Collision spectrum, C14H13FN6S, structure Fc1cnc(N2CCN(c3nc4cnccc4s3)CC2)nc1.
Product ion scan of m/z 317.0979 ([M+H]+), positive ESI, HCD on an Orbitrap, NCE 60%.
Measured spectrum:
317.0978 8 C14H14FN6S+
248.0401 4
178.0433 72 C8H8N3S+
166.0774 100 C8H9FN3+
164.0276 4 C7H6N3S+
152.0275 6 C6H6N3S+
151.0540 8
151.0323 56
150.0245 2
140.0617 4 C6H7FN3+
138.0462 2 C6H5FN3+
137.0167 10 C6H5N2S+
126.0461 2 C5H5FN3+
125.0167 5
124.0304 11 C5H3FN3+
115.0301 7
96.0442 5
